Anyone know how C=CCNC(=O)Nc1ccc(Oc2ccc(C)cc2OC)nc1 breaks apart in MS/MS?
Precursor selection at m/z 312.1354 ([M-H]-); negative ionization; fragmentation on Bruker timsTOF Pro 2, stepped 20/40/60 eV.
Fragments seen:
108.034	92;
214.076	9;
229.098	100
Collision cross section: 185.3
